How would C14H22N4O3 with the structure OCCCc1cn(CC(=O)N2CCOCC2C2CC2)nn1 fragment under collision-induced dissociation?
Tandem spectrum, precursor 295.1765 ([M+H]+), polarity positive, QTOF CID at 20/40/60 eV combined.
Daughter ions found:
**high** 83.0498 112.0766 295.1767
**mid** 85.0526 94.0660 101.0717 128.1076 140.0720 140.1080 183.1138 267.1712
**low** 72.0451 82.0657 98.0605 126.0926 211.1202
